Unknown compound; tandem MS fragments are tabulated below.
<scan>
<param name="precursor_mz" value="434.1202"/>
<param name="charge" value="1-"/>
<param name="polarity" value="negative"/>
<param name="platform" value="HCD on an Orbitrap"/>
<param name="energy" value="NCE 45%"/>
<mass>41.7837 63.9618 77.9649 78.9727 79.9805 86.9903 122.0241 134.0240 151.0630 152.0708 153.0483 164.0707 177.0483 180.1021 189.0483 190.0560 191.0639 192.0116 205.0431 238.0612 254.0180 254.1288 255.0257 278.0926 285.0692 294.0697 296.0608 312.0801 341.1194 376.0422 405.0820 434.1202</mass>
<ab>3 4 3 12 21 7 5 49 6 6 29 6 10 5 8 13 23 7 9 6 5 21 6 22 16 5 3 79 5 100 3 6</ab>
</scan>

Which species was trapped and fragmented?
[M-H]-
Which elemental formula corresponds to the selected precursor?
C20H24N3O4S2-
Peak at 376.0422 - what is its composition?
C16H14N3O4S2-
Formula:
C20H25N3O4S2
Proposed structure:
CCOc1ccc(OCC)c(NS(=O)(=O)c2c(C)sc(C)c2-c2cc(C)[nH]n2)c1
